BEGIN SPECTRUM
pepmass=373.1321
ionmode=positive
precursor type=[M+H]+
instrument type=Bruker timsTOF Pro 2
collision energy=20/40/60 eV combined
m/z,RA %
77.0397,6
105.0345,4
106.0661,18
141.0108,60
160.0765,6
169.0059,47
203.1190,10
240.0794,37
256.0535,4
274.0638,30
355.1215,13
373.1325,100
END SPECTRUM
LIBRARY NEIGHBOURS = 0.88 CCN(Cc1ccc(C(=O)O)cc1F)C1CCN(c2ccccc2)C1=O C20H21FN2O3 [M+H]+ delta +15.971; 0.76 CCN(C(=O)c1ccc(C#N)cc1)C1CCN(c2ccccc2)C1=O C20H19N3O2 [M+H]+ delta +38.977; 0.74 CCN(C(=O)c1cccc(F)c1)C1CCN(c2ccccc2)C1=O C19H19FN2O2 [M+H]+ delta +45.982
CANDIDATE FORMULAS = C10H24N6O5S2 (-0.4 ppm), C20H21ClN2O3 (+2.0 ppm), C8H21ClF4N8S (+3.7 ppm), C7H21Cl2F3N10 (-8.5 ppm), C14H20N4O8 (-8.8 ppm); 112 CHNOPSFCl formulas within 10 ppm
FORMULA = C20H21ClN2O3
PRECURSOR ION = C20H22ClN2O3+
NEUTRAL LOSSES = H2O (water) to 355.1215
SMILES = CCN(Cc1ccc(C(=O)O)c(Cl)c1)C1CCN(c2ccccc2)C1=O
